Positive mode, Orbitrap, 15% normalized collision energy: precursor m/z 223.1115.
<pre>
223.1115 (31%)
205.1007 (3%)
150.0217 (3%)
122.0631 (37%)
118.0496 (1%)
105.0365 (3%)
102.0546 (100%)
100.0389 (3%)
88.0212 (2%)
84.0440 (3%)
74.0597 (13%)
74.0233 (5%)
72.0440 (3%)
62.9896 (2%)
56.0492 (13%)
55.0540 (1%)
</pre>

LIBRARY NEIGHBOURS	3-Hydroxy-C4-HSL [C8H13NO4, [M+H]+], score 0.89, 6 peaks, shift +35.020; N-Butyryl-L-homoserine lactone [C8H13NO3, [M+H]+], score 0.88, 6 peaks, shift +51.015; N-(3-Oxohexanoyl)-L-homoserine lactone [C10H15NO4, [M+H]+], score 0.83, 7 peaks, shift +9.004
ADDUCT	[M+H]+
FORMULA	C8H18N2O3S
PRECURSOR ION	C8H19N2O3S+
FRAGMENTS	205.1007 C8H17N2O2S+, 122.0631 C4H12NOS+, 105.0365 C4H9OS+, 102.0546 C4H8NO2+, 100.0389 C4H6NO2+, 74.0597 C3H8NO+, 74.0233 C2H4NO2+, 56.0492 C3H6N+
SMILES	CCCCS(=N)(=O)CCC(N)C(=O)O
